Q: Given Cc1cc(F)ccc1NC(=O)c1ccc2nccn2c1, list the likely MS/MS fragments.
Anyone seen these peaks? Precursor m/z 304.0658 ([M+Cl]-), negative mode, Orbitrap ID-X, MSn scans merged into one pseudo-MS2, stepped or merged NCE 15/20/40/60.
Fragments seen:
strong (>30%): 117.0459 268.0891
medium (5-30%): 150.0362
weak (<5%): 40.0191 41.9984 91.0302 124.0570
